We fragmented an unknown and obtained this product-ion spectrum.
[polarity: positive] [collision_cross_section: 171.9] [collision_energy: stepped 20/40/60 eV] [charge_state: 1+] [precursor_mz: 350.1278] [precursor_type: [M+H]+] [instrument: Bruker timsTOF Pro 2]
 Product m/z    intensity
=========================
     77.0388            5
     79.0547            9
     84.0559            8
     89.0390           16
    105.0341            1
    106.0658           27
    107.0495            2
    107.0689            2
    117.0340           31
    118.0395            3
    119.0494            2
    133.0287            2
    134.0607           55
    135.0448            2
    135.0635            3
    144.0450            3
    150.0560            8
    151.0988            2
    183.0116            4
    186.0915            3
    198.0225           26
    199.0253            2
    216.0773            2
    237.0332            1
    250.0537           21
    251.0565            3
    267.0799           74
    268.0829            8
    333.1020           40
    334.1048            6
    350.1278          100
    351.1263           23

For [M+H]+ the neutral molecule weighs 350.1278 - 1.0073 = 349.1205.
Formula: C15H19N5O3S, -1.0 ppm, RDBE 9 (one of 80 candidates at 10 ppm).
Peak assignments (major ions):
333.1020 C15H17N4O3S+, loss of ammonia (H3N)
267.0799 C12H15N2O3S+, loss of C3H5N3
250.0537 C12H12NO3S+, loss of C3H8N4
198.0225 C8H8NO3S+, loss of C7H12N4
134.0607 C8H8NO+, loss of C7H12N4O2S
117.0340 C8H5O+, loss of C7H15N5O2S
106.0658 C7H8N+, loss of C8H12N4O3S
Rough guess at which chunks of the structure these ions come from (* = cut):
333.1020 *C(=O)c1cc(S(=O)(=O)N2CCCC2c2nncn2C)ccc1C
267.0799 *C1CCCN1S(=O)(=O)c1ccc(C)c(C(N)=O)c1
250.0537 *C(=O)c1cc(S(=O)(=O)N2CCCC2*)ccc1C
198.0225 *S(=O)(=O)c1ccc(C)c(C(N)=O)c1
Structure: Cc1ccc(S(=O)(=O)N2CCCC2c2nncn2C)cc1C(N)=O (C15H19N5O3S).
